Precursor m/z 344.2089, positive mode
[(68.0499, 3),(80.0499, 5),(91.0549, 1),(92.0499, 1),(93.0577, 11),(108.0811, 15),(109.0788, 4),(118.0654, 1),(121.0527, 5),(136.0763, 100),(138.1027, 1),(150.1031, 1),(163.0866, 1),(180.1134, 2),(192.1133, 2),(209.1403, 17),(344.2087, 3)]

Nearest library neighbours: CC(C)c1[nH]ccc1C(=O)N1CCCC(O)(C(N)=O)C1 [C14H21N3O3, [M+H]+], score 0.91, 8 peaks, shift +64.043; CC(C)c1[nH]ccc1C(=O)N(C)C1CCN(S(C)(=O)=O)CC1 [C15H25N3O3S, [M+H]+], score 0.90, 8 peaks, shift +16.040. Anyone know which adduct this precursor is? [M+H]+. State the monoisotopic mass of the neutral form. 343.2008. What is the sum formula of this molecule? C18H25N5O2. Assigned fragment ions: 209.1403 C10H17N4O+, 136.0763 C8H10NO+, 108.0811 C7H10N+, 93.0577 C6H7N+, 80.0499 C5H6N+. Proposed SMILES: C1C(c2cnn(C)c2C)C(C(N)=O)CN1C(=O)c1cc[nH]c1C(C)C. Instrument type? Bruker timsTOF Pro 2. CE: stepped 20/40/60 eV. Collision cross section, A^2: 185.4.
